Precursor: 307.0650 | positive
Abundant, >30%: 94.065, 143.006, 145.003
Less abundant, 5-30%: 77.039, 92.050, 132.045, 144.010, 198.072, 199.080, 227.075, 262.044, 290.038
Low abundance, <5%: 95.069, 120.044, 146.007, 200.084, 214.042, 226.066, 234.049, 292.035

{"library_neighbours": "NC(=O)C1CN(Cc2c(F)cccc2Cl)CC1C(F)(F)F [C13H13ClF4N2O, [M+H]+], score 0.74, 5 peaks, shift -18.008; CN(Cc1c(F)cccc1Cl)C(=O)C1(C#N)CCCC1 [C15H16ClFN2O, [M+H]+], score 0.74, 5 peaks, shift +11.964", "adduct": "[M+H]+", "neutral_mass": "306.0571", "formula": "C15H12ClFN2O2", "precursor_ion": "C15H13ClFN2O2+", "smiles": "NC(=O)c1cccc(NC(=O)Cc2c(F)cccc2Cl)c1", "instrument": "Bruker timsTOF Pro 2", "collision_energy": "40 eV", "ccs": "173.4"}
